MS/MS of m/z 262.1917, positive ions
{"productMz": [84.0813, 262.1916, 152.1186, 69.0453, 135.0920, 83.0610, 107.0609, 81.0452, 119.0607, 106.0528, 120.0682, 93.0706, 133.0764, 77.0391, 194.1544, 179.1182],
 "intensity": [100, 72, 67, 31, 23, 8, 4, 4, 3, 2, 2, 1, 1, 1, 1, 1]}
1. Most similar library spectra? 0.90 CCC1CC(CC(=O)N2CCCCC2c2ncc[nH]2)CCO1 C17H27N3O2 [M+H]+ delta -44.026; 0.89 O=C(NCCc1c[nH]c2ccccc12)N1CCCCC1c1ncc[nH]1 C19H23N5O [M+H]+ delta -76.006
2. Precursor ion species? [M+H]+
3. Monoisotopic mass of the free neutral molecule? 261.1841
4. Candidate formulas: C15H23N3O (+1.2 ppm), C12H24FN3O2 (-3.2 ppm), C14H28ClNO (-5.8 ppm), C8H20FN9 (+7.1 ppm); 5 CHNOPSFCl formulas within 10 ppm
5. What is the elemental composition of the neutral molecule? C15H23N3O
6. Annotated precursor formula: C15H24N3O+
7. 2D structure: O=C(CCC1CCC1)N1CCCCC1c1ncc[nH]1
8. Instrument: Bruker timsTOF Pro 2
9. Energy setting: stepped 20/40/60 eV
10. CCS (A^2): 166.9
